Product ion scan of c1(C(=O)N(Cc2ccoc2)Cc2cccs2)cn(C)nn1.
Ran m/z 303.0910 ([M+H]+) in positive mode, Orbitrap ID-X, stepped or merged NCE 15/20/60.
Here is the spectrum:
strong (>30%): 97.010 [C5H5S+] 177.037 [C10H9OS+]
medium (5-30%): 115.054 128.045 134.018 135.026 139.061 [C5H7N4O+] 149.042
